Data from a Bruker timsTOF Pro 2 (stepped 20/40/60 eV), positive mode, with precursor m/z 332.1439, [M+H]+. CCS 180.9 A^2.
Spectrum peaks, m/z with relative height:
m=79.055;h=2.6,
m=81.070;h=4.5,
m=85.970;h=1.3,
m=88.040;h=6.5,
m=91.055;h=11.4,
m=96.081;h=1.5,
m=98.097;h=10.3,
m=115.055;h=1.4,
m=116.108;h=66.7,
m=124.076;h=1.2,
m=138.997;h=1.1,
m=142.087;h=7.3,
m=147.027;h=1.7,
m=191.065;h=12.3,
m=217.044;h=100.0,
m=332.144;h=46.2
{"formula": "C17H21N3O2S", "smiles": "C1CCN(C(=O)Nc2ncc(Cc3ccccc3)s2)CC1CO"}
